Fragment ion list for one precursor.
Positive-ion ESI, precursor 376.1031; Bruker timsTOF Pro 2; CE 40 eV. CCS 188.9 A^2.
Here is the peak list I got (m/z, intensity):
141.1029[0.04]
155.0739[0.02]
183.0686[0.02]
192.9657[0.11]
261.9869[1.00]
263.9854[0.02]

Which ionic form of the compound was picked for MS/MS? [M+H]+. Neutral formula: C18H22BrN3O. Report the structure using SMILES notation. c1(-c2ccc(C(=O)N3CCC(CNC)C3)n2C)cccc(Br)c1.
